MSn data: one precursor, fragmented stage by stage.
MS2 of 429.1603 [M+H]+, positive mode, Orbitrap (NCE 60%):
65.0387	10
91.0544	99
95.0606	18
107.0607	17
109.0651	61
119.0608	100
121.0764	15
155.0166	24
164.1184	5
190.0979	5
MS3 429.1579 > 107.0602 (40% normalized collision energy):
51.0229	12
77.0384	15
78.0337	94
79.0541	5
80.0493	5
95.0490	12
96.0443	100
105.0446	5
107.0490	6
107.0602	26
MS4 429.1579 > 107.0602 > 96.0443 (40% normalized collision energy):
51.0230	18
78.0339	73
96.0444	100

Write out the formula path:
C21H25N4O4S+ -(C15H18N2O4S)-> C6H7N2+
{"formula": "C21H24N4O4S", "name": "1-(4-METHYLBENZENESULFONYL)-5-[4-(PYRIDIN-2-YL)PIPERAZINE-1-CARBONYL]PYRROLIDIN-2-ONE", "smiles": "Cc1ccc(S(=O)(=O)N2C(=O)CCC2C(=O)N2CCN(c3ccccn3)CC2)cc1"}
